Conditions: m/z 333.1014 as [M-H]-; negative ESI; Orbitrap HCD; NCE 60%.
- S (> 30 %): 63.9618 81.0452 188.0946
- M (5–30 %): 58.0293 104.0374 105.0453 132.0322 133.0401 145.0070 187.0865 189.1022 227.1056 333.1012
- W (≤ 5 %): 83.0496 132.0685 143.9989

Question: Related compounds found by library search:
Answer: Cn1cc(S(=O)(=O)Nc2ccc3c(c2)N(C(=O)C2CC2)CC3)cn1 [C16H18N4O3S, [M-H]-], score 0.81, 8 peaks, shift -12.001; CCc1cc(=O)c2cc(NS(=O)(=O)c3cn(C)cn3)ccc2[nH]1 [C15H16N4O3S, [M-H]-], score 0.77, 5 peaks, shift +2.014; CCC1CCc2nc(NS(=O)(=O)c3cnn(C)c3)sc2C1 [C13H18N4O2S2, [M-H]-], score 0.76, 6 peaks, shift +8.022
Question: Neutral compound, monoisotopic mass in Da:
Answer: 334.1100
Question: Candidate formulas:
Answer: C11H23FO8S (-3.3 ppm), C15H18N4O3S (-3.8 ppm), C16H24Cl2O3 (-4.7 ppm); 37 CHNOPSFCl formulas within 5 ppm
Question: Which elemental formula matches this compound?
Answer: C15H18N4O3S
Question: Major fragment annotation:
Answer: 188.0946 C11H12N2O-, 81.0452 C4H5N2-, 63.9618 O2S-
Question: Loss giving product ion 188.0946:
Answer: C4H5N2O2S
Question: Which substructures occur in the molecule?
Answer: lactam; aniline nitrogen; sulfonamide; benzene ring; pyrazole
Question: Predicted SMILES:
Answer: c1nn(C)cc1S(=O)(=O)Nc1ccc(N2CCCCC2=O)cc1
